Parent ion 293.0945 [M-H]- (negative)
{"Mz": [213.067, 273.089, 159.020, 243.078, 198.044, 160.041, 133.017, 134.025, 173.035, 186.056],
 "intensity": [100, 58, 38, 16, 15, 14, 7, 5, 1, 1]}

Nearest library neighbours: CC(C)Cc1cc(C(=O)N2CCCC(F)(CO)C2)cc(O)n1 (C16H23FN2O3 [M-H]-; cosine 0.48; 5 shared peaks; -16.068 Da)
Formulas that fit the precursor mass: C14H15FN2O4 (+0.7 ppm), C16H19ClO3 (-1.7 ppm), C17H14F4 (-4.7 ppm), C13H18F3O2P (+7.2 ppm), C12H23ClN2S2 (+9.0 ppm); 38 CHNOPSFCl formulas within 10 ppm
Chemical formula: C14H15FN2O4
Identify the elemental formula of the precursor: C14H14FN2O4-
Annotate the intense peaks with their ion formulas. 273.089 C14H13N2O4-; 243.078 C13H11N2O3-; 213.067 C12H9N2O2-; 159.020 C8H3N2O2-; 133.017 C7H3NO2-
Top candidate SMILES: c1cc(C(=O)NC2(CF)CCOCC2)cc2[nH]c(=O)oc12
Instrument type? Bruker timsTOF Pro 2
CE: 40 eV
Collision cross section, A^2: 170.0
